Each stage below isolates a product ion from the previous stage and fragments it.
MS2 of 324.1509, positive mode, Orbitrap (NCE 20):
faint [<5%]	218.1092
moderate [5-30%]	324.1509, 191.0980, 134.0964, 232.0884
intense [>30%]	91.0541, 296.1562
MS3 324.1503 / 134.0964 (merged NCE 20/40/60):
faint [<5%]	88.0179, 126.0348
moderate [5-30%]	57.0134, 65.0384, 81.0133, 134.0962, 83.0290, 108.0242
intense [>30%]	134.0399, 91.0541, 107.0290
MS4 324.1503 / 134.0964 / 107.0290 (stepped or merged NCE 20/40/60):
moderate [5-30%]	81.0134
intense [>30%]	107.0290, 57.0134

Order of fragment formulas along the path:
C19H19FN3O+, minus C10H7FN2O gives C9H12N+
In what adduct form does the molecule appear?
[M+H]+
From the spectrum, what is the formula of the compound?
C19H18FN3O
Q: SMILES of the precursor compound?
N#Cc1ccc(CN2CCN(Cc3ccccc3)C(=O)C2)c(F)c1
